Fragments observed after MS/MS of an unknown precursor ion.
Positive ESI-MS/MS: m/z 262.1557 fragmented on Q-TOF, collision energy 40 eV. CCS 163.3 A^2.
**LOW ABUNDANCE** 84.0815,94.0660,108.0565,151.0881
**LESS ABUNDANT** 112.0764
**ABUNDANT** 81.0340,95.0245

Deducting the [M+H]+ adduct from the precursor gives 262.1557 - 1.0073 = 261.1484 Da.
Only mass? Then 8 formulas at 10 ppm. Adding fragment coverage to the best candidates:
C14H19N3O2 +2.7 ppm, 100%
C12H24NO3P -3.7 ppm, 100%
C7H16FN9O +8.6 ppm, 100%
Tied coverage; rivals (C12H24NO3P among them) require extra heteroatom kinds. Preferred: C14H19N3O2, +2.7 ppm, RDBE 7.
Fragment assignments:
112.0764 C6H10NO+, loss of C8H10N2O
108.0565 C5H6N3+, loss of C9H14O2
95.0245 C4H3N2O+, loss of C10H17NO
84.0815 C5H10N+, loss of C9H10N2O2
81.0340 C5H5O+, loss of C9H15N3O
Fragment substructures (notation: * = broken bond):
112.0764 *N(C)Cc1ccoc1
95.0245 *C(=O)c1cnn(*)c1
81.0340 *Cc1ccoc1
Output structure CN(Cc1ccoc1)C(=O)c1cnn(C(C)(C)C)c1, formula C14H19N3O2.
